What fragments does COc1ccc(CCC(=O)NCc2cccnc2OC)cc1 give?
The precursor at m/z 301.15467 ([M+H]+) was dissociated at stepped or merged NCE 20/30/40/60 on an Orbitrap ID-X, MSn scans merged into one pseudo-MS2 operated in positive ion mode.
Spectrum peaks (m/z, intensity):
mz;Abundance;assignment
65.03850;62;C5H5+
80.04937;32;C5H6N+
92.04940;40;C6H6N+
108.04417;32;C6H6NO+
110.05991;100;C6H8NO+
121.06466;26;C8H9O+
122.05972;98;C7H8NO+
301.15469;31;C17H21N2O3+
